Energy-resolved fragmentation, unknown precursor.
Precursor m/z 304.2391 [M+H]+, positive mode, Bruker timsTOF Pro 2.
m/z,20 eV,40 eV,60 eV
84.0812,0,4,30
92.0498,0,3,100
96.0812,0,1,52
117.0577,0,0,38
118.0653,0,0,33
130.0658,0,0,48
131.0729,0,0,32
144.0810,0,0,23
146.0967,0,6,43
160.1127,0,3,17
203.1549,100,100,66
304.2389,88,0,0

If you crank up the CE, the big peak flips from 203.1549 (C13H19N2+) to 92.0498 (C6H6N+).
1. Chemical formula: C18H29N3O
2. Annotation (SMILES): CC(C)CNC(=O)C(C)N1CCC(Cc2cccnc2)CC1
